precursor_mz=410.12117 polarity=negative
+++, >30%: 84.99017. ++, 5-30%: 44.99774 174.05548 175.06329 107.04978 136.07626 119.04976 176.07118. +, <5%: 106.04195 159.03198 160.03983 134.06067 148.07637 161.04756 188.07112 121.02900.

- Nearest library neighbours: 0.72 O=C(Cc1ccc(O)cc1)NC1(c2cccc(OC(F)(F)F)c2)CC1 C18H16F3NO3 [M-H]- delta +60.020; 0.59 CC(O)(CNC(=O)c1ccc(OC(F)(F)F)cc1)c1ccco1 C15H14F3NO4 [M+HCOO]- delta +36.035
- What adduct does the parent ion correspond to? [M+HCOO]-
- Which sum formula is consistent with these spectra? C19H18F3NO3
- Peak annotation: 176.07118 C10H10NO2-, 175.06329 C10H9NO2-, 174.05548 C10H8NO2-, 136.07626 C8H10NO-, 119.04976 C8H7O-, 107.04978 C7H7O-, 106.04195 C7H6O-, 84.99017 CF3O-
- Candidate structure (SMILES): CN(Cc1cccc(O)c1)C(=O)C1CC1c1ccccc1OC(F)(F)F
- Instrument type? Orbitrap ID-X
- CE: 60% (normalized)
